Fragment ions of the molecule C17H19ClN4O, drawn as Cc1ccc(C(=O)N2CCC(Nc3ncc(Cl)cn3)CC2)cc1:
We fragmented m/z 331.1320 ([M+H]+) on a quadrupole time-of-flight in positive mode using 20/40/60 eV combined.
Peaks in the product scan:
Strong (> 30 %): 119.0495 [C8H7O+] / 91.0546 [C7H7+] | Medium (5–30 %): 331.1324 [C17H20ClN4O+] / 202.1231 [C13H16NO+]
CCS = 183.8
